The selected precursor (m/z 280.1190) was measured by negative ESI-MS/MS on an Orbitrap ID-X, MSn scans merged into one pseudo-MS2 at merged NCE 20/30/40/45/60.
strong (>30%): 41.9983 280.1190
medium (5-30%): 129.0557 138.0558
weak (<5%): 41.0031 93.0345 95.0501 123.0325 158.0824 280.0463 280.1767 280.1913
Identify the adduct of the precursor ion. [M-H]-. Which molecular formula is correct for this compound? C14H19NO5. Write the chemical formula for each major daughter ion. 138.0558 C7H8NO2-; 129.0557 C6H9O3-; 41.9983 CNO-. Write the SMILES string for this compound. Cc1cc(C(=O)NCC2(C(=O)O)CCOCC2)c(C)o1.
